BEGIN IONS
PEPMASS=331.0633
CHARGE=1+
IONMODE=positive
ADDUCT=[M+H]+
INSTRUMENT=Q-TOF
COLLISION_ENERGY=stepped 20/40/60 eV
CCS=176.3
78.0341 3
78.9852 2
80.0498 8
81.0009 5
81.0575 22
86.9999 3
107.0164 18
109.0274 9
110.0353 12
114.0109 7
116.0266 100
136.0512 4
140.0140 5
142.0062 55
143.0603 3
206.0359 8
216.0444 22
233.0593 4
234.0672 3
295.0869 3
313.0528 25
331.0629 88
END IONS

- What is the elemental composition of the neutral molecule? C12H15ClN4O3S
- Major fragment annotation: 313.0528 C12H14ClN4O2S+; 216.0444 C7H10N3O3S+; 142.0062 C6H5ClNO+; 116.0266 C5H7ClN+; 81.0575 C5H7N+
- What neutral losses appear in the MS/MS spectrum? H2O (water) to 313.0528
- 2D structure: n1(C)cc(Cl)cc1C(=O)Nc1ccn(CCS(C)(=O)=O)n1
